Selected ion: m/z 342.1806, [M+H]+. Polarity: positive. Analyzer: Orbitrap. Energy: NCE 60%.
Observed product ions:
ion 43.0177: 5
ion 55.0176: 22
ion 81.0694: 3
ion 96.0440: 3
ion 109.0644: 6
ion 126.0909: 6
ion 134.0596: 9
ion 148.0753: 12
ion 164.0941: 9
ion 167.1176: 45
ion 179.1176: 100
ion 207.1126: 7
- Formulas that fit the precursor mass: C11H27N5O5S (+0.1 ppm), C17H25F2N3S (-1.2 ppm), C19H23N3O3 (-1.8 ppm), C12H28FN5OS2 (+4.1 ppm); 20 CHNOPSFCl formulas within 5 ppm
- Molecular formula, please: C19H23N3O3
- Label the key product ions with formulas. 207.1126 C11H15N2O2+, 179.1176 C10H15N2O+, 167.1176 C9H15N2O+, 164.0941 C9H12N2O+, 148.0753 C9H10NO+, 134.0596 C8H8NO+, 43.0177 C2H3O+
- Assigned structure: CC(=O)c1cccc(NC(=O)Cn2c(C)nc(C(C)(C)C)cc2=O)c1
